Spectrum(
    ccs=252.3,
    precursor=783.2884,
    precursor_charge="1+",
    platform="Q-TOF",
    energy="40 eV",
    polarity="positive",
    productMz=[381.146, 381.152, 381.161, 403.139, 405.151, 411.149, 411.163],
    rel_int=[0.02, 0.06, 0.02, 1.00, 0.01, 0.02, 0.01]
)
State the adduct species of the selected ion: [2M+Na]+
What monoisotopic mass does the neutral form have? 380.1485
Molecular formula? C20H20N4O4
